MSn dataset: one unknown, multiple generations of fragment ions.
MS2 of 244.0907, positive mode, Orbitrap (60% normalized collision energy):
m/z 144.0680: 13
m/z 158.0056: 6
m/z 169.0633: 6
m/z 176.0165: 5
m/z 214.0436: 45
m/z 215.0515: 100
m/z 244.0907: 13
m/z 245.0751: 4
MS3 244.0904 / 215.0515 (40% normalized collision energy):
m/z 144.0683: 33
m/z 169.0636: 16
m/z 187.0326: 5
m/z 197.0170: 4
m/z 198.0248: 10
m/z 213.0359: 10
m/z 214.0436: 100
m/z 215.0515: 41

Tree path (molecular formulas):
C13H14N3S+, minus C2H5 gives C11H9N3S+
Name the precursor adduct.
[M+H]+
Anyone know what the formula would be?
C13H13N3S
Chemical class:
Organoheterocyclic compounds > Quinolines and derivatives > Aminoquinolines and derivatives
Molecular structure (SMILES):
c12sc(CCC)nc1c(N)nc1ccccc12
